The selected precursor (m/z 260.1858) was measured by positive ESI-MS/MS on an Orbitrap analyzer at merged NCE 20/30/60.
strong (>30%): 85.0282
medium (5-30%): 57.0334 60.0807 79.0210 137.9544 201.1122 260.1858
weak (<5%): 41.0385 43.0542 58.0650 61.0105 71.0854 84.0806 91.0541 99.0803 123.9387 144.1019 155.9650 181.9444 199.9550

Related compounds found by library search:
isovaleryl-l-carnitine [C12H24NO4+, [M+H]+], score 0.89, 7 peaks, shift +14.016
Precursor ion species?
[M]+
Formula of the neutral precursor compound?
C13H26NO4+
Peaks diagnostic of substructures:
85.0282 = acylcarnitine marker; 60.0807 = protonated trimethylamine
Superclass/class:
Lipids and lipid-like molecules > Fatty Acyls > Fatty acid esters
State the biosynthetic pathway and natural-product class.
Fatty acids; Fatty esters
Functional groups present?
carboxylic acid, ester, quaternary ammonium
Enter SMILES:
CCCCCC(=O)OC(CC(=O)O)C[N+](C)(C)C
Proposed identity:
(R)-3-CARBOXY-2-(HEXANOYLOXY)-N,N,N-TRIMETHYLPROPAN-1-AMINIUM
Found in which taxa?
Homo sapiens
